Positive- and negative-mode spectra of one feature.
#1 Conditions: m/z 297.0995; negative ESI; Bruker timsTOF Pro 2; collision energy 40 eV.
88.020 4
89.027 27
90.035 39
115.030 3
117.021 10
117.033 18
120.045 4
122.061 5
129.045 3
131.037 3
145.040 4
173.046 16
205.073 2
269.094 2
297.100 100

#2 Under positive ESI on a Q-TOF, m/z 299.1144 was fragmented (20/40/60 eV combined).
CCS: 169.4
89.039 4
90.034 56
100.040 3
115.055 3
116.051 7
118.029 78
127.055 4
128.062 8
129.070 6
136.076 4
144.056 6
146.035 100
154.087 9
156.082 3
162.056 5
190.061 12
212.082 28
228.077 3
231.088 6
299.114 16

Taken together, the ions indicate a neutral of 298.1068 from 297.0995 as [M-H]-; 298.1071 from 299.1144 as [M+H]+.
FORMULA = C15H14N4O3
FRAGMENTS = from the [M-H]- precursor, 173.046 C8H5N4O-; 122.061 C7H8NO-; 120.045 C7H6NO-; 90.035 C6H4N-; 89.027 C6H3N-
SMILES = O=C(c1ccc2[nH]nnc2c1)N1CCOC(c2ccco2)C1
